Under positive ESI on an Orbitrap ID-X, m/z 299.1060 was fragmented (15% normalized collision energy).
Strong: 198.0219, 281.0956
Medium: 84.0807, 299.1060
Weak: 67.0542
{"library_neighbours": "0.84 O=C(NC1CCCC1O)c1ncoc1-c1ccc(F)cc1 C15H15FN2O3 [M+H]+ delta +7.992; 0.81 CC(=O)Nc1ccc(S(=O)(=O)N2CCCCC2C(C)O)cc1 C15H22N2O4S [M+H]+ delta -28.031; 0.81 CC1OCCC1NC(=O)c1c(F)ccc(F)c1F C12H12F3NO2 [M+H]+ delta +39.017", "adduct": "[M+H]+", "formula": "C13H18N2O4S", "neutral_losses": "H2O (water) to 281.0956", "groups": "amide, alcohol, aniline nitrogen, sulfonamide, benzene ring", "smiles": "CS(=O)(=O)Nc1ccc(C(=O)NCC2(O)CCC2)cc1"}
